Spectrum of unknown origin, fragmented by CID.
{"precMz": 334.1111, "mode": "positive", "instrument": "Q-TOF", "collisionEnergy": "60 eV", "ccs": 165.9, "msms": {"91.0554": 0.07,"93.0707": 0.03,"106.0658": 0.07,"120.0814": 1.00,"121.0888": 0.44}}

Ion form [M+H]+; neutral M computed as 334.1111 - 1.0073 = 333.1038.
Accurate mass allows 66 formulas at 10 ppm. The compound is C17H19NO4S (+1.0 ppm, 9 rings plus double bonds).
Fragment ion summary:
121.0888 C8H11N+, loss of C9H9O4S
120.0814 C8H10N+, loss of C9H10O4S
106.0658 C7H8N+, loss of C10H12O4S
91.0554 C7H7+, loss of C10H13NO4S; benzyl/tropylium
Explained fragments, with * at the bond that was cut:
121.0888 *N(C)c1cccc(C)c1
120.0814 *N(C)c1cccc(C)c1
91.0554 *c1cccc(C)c1
Result: 3-{4-[methyl(3-methylphenyl)sulfamoyl]phenyl}propanoic acid | C17H19NO4S | Cc1cccc(N(C)S(=O)(=O)c2ccc(CCC(=O)O)cc2)c1
